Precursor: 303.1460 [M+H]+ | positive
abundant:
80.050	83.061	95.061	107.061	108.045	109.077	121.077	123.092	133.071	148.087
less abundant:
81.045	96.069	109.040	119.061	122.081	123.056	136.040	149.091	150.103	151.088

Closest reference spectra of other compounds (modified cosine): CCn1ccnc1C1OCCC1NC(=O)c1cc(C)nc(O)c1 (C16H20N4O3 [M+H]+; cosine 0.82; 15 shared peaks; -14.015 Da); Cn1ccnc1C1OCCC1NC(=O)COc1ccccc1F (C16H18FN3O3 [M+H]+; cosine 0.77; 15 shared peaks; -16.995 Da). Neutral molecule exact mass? 302.1379. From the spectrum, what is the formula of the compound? C15H18N4O3. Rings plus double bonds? 9. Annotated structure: Cc1cc(C(=O)NC2CCOC2c2nccn2C)cc(O)n1. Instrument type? Bruker timsTOF Pro 2. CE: 60 eV. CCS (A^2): 176.4.
